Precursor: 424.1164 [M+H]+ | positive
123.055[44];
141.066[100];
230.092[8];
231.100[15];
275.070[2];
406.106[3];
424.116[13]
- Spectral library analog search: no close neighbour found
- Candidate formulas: C17H16F3N7OS (+0.5 ppm), C19H20ClF2N5S (-1.1 ppm), C21H18ClN5O3 (-1.6 ppm), C24H19F2NO2S (-3.1 ppm); 105 CHNOPSFCl formulas within 5 ppm
- What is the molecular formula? C21H18ClN5O3
- Assign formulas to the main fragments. 230.092 C12H12N3O2+, 123.055 C6H7N2O+
- Suggested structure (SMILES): CCn1ccc(C(=O)Nc2ccc(OCc3nnc(-c4ccc(Cl)cc4)o3)cc2)n1
- So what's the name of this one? N-(4-{[5-(4-CHLOROPHENYL)-1,3,4-OXADIAZOL-2-YL]METHOXY}PHENYL)-1-ETHYL-1H-PYRAZOLE-3-CARBOXAMIDE
- Which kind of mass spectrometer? Orbitrap ID-X
- CE: 20% (normalized)
